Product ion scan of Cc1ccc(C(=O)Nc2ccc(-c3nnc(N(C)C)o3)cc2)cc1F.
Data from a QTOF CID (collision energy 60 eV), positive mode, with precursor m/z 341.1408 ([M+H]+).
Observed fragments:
 Peak m/z INTENSITY Annotation
=============================
   72.044        42
   83.029        13
  109.045        92    C7H6F+
  120.045         8   C7H6NO+
  137.040       100   C8H6FO+
  146.071         4   C8H8N3+
  148.064         2
Collision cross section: 191.0
